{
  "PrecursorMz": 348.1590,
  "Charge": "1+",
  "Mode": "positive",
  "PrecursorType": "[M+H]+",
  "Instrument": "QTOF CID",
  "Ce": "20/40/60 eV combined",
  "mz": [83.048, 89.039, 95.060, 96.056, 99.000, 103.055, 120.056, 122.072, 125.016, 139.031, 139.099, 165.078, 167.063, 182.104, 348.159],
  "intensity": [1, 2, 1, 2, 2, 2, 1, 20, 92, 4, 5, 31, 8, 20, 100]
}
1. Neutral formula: C17H22ClN5O
2. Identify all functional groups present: urea, benzene ring, aryl chloride
3. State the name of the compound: 1-[1-(2-chlorophenyl)-2-methylpropyl]-3-{5H,6H,7H,8H-[1,2,4]triazolo[1,5-a]pyridin-6-yl}urea
4. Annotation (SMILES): CC(C)C(NC(=O)NC1CCc2ncnn2C1)c1ccccc1Cl
